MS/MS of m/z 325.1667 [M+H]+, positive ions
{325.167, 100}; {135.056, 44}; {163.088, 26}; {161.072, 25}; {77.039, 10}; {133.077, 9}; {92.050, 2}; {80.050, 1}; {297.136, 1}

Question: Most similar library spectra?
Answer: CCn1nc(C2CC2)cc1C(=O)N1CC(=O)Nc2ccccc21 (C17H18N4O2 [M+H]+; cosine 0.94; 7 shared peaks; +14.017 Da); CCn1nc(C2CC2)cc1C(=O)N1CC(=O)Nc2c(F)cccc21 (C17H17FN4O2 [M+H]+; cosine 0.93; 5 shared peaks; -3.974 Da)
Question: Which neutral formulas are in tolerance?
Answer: C15H29FO2S2 (+0.4 ppm), C15H21FN4O3 (-1.1 ppm), C18H20N4O2 (+2.5 ppm), C10H24N6O4S (+4.5 ppm), C15H30ClO3P (-8.3 ppm); 34 CHNOPSFCl formulas within 10 ppm
Question: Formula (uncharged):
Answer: C18H20N4O2
Question: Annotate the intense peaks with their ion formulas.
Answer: 163.088 C9H11N2O+; 161.072 C9H9N2O+; 135.056 C7H7N2O+
Question: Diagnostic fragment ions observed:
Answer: 77.039 = phenyl
Question: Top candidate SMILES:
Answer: CCn1nc(C2CC2)cc1C(=O)N1CC(=O)N(C)c2ccccc21
Question: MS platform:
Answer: Bruker timsTOF Pro 2
Question: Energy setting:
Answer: 20/40/60 eV combined
Question: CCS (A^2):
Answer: 179.2
